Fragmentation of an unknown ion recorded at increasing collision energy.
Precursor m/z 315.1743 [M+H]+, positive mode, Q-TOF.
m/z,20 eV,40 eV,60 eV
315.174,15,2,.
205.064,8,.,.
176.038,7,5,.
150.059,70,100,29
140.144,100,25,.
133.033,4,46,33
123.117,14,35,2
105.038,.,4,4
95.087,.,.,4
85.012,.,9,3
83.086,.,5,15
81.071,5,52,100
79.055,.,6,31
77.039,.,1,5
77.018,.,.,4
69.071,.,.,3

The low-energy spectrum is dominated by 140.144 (C9H18N+), the high-energy spectrum by 81.071 (C6H9+).
Q: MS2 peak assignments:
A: 150.059 C5H12NO2S+, 140.144 C9H18N+, 133.033 C5H9O2S+, 123.117 C9H15+, 83.086 C6H11+, 81.071 C6H9+, 79.055 C6H7+
Q: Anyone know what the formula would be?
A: C15H26N2O3S
Q: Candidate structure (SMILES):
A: C1CCS(=O)(=O)C1CNC(=O)NC1CC1C1CCCCC1
